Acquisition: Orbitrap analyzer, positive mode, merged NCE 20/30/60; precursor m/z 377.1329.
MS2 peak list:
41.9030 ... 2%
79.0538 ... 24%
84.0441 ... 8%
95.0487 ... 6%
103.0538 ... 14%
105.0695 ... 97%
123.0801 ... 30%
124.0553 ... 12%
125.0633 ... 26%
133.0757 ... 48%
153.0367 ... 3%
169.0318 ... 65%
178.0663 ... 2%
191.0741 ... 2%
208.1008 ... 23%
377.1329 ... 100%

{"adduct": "[M+H]+", "formula": "C19H21FN2O3S", "groups": "lactam, sulfonamide, benzene ring, aryl fluoride", "smiles": "Cc1ccc(S(=O)(=O)NCC2CC(=O)N(c3ccc(F)cc3)C2)cc1C"}
